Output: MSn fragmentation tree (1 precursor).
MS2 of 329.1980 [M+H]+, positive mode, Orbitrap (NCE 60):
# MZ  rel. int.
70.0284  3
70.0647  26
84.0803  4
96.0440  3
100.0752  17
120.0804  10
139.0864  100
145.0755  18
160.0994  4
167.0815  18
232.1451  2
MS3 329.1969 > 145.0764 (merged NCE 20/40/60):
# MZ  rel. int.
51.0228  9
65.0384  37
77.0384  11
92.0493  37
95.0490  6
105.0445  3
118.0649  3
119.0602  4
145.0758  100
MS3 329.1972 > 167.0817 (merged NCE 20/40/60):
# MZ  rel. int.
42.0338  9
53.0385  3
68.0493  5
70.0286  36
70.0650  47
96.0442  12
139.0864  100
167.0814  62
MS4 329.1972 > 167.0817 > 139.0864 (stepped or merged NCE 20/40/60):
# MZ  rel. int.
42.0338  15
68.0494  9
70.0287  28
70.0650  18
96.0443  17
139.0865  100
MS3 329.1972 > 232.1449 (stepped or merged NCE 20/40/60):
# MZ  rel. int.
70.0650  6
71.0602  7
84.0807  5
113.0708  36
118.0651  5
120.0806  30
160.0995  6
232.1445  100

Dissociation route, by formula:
C18H25N4O2+ -(C9H16N2O2)-> C9H9N2+
C18H25N4O2+ -(C10H14N2)-> C8H11N2O2+ -(CO)-> C7H11N2O+
C18H25N4O2+ -(C5H7NO)-> C13H18N3O+
FORMULA	C18H24N4O2
SMILES	O=C1C2CCCN2C(=O)N1CCN1CCN(c2ccccc2)CC1
